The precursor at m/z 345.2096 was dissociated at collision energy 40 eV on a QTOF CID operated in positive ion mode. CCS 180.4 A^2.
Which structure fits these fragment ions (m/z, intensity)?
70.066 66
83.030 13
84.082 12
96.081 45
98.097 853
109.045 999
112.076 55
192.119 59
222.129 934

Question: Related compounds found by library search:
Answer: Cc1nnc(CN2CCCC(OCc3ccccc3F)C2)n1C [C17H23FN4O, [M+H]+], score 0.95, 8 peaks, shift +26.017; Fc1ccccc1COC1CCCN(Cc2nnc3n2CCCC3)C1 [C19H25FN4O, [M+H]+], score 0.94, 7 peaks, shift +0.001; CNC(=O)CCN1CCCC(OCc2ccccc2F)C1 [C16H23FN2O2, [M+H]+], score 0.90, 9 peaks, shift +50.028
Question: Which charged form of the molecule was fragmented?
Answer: [M+H]+
Question: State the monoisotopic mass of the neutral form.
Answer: 344.2012
Question: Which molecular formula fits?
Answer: C19H25FN4O
Question: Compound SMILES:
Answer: Cc1nnc(CN2CCCC(OCc3ccccc3F)C2)n1C1CC1
Question: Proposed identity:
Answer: (3S)-1-[(4-cyclopropyl-5-methyl-4H-1,2,4-triazol-3-yl)methyl]-3-[(2-fluorophenyl)methoxy]piperidine
